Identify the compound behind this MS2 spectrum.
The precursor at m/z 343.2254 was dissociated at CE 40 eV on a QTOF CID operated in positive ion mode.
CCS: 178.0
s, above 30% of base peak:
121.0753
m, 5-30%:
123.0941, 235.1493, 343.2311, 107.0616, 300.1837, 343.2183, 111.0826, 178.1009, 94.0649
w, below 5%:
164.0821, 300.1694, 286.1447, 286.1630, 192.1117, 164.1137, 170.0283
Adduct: [M+H]+
Neutral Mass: 342.2168
Precursor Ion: C18H27N6O+
Fragments: 300.1837 C16H22N5O+, 123.0941 C7H11N2+, 121.0753 C7H9N2+, 107.0616 C6H7N2+, 94.0649 C6H8N+
Formula: C18H26N6O
Rdbe: 9
Groups: amide; tertiary amine; aniline nitrogen; pyridine; pyrrolidine; imidazole
Smiles: CN1CC(NC(=O)CCN(C)c2ccncc2)C(c2cncn2C)C1
